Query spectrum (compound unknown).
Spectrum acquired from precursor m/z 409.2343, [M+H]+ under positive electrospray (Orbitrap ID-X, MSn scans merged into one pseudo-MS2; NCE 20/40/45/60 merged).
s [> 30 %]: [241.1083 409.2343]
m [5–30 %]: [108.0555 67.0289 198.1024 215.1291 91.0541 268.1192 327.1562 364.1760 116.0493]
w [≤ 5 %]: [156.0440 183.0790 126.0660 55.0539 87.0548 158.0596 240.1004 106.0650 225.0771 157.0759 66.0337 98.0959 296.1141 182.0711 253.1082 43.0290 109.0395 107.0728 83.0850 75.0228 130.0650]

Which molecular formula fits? C22H28N6O2
SMILES: C1CCCCC1N(C)C(=O)Cn1nc2cc(C)nc(Nc3ccccc3C)n2c1=O
